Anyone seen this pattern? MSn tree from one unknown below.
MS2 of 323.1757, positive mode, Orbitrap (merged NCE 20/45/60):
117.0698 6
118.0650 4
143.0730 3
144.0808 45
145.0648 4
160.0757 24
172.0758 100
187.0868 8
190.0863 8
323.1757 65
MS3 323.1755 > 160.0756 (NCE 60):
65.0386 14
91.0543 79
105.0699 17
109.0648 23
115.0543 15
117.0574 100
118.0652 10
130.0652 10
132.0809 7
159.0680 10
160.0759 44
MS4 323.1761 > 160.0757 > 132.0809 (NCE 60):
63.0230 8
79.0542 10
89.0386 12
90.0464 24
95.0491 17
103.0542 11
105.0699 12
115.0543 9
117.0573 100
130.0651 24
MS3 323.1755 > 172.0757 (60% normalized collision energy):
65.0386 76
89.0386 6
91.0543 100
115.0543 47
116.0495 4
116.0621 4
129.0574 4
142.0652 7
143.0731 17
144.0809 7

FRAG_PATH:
C20H23N2O2+ -(C10H13NO)-> C10H10NO+ -(CO)-> C9H10N+
C20H23N2O2+ -(C9H13NO)-> C11H10NO+
Adduct	[M+H]+
Formula	C20H22N2O2
Smiles	Cc1ccc2[nH]c(CNCCCOc3ccccc3)cc(=O)c2c1
